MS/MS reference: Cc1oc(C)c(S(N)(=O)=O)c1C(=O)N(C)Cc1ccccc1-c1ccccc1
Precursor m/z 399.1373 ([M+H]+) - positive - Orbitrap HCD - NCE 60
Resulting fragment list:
 ProductMz     I(rel)
  110.0598          5
  139.0389          5
  152.0618         44
  165.0698         47
  166.0775         14
  167.0855        100
  169.0647          3
  187.0058          6
  202.0168          6
